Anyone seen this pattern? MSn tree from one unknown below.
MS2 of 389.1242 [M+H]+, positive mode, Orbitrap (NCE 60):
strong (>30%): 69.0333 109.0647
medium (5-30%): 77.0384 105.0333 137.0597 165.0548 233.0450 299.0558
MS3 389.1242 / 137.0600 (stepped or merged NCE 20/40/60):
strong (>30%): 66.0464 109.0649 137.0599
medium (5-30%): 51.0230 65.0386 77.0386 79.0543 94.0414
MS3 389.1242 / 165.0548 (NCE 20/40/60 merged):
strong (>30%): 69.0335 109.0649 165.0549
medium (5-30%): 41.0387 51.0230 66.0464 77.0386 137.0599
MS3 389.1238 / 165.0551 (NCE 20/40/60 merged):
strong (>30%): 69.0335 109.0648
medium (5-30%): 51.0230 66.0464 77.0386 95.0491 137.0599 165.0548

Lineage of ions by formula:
C20H21O8+, minus C12H12O6 gives C8H9O2+
C20H21O8+, minus C11H12O5 gives C9H9O3+
C20H21O8+, minus C11H12O5 gives C9H9O3+
- Provide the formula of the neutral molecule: C20H20O8
- Which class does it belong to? Organooxygen compounds / Carbonyl compounds
- Proposed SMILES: CC=Cc1occ(C(=O)c2c(OC)cc(OC)cc2C(=O)OC)c(=O)c1OC
- Compound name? 3-O-methylfunicone
